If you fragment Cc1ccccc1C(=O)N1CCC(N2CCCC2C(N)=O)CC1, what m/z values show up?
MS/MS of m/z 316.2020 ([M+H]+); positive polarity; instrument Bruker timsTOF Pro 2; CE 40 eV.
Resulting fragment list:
high, 30-100%: 119.049 [C8H7O+] | mid, 5-30%: 91.055 [C7H7+] 110.097 [C7H12N+] | low, 0-5%: 70.065 [C4H8N+]
